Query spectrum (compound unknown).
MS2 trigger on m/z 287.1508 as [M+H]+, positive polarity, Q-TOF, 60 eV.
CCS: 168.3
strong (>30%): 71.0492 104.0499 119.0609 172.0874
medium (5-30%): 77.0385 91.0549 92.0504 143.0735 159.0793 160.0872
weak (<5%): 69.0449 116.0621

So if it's [M+H]+, the molecule itself is 287.1508 - 1.0073 = 286.1435 Da.
The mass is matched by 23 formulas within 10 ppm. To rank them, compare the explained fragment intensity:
C15H18N4O2 +1.9 ppm, 95%
C8H15FN10O +7.3 ppm, 95%
C13H23N2O3P -3.9 ppm, 63%
C12H19FN4O3 -2.1 ppm, 58%
Result: C15H18N4O2 (+1.9 ppm, RDBE 9). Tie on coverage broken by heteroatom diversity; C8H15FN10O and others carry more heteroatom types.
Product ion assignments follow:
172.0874 C10H10N3+, loss of C5H9NO2
160.0872 C9H10N3+, loss of C6H9NO2
104.0499 C7H6N+, loss of C8H13N3O2
77.0385 C6H5+, loss of C9H14N4O2; phenyl
71.0492 C4H7O+, loss of C11H12N4O
Proposed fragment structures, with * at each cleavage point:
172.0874 *CCc1nc(-c2ccccc2)n[nH]1
160.0872 *Cc1nc(-c2ccccc2)n[nH]1
77.0385 *c1ccccc1
71.0492 *C1CCCO1
Note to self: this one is O=C(NCCc1nc(-c2ccccc2)n[nH]1)C1CCCO1, C15H18N4O2.
